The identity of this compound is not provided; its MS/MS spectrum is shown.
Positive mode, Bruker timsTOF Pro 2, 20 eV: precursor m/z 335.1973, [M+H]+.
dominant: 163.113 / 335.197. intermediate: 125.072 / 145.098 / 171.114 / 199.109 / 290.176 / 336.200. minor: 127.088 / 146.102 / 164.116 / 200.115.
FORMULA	C18H26N2O4
SMILES	CC(Oc1cccc(C(C)C)c1)C(=O)N1CCC(O)(C(N)=O)CC1
NAME	4-hydroxy-1-{2-[3-(propan-2-yl)phenoxy]propanoyl}piperidine-4-carboxamide
